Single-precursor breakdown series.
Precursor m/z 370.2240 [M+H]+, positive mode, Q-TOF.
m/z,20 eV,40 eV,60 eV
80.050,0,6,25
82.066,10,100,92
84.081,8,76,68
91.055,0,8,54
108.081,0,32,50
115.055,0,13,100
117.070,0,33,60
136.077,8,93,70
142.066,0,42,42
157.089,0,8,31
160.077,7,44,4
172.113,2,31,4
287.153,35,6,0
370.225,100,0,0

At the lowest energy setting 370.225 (C20H28N5O2+) is the base peak; at the highest, 115.055 (C9H7+) is.
{"formula": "C20H27N5O2", "name": "2-methyl-4-[5-methyl-1-(piperidin-4-yl)-1H-1,2,3-triazole-4-carbonyl]-2-phenylmorpholine", "smiles": "Cc1c(C(=O)N2CCOC(C)(c3ccccc3)C2)nnn1C1CCNCC1"}
